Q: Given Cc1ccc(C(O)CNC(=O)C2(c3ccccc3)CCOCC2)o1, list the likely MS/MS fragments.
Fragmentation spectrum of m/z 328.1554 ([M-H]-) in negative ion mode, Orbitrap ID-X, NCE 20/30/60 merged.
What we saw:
41.9981 16 CNO-
81.0339 4 C5H5O-
84.0085 19 C3H2NO2-
115.0547 5 C9H7-
138.0558 13 C7H8NO2-
145.0654 6 C10H9O-
159.0812 21 C11H11O-
161.0968 7 C11H13O-
166.0507 33 C8H8NO3-
246.1135 76 C14H16NO3-
328.1554 100 C19H22NO4-
